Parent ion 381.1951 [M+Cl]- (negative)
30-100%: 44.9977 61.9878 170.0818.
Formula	C20H30N2O3
Groups	urea; benzene ring; morpholine
Smiles	C(NC(=O)N1CC(C)OC(C)(C)C1)C1(c2ccccc2)CCOCC1
Instrument	Orbitrap ID-X
Collision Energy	15% (normalized)
